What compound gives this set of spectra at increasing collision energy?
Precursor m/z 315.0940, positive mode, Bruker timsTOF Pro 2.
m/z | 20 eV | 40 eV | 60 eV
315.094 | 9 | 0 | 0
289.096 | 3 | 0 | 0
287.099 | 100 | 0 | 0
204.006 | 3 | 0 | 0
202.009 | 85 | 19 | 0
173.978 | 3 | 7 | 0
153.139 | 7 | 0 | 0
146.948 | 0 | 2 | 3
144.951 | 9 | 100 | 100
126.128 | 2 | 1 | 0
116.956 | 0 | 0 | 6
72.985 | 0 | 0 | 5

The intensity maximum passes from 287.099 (C13H20ClN2OS+) at low energy to 144.951 (C5H2ClOS+) at high energy.
{"adduct": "[M+H]+", "fragments": "287.099 C13H20ClN2OS+; 202.009 C8H9ClNOS+; 144.951 C5H2ClOS+", "formula": "C14H19ClN2O2S", "smiles": "CC(C)CC1C(=O)NCCCN1C(=O)c1cc(Cl)cs1"}
